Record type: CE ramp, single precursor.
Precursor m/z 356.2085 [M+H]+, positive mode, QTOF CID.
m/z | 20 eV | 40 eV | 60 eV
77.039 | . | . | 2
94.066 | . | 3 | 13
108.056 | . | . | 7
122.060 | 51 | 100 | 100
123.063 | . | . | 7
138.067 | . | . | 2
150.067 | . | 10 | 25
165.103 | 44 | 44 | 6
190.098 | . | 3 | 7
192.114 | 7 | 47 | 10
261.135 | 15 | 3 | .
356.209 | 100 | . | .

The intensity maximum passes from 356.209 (C19H26N5O2+) at low energy to 122.060 (C7H8NO+) at high energy.
Formula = C19H25N5O2
Smiles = Cc1ccc(C(=O)N2CCOC(c3ccnc(N4CCCC4)n3)C2)n1C
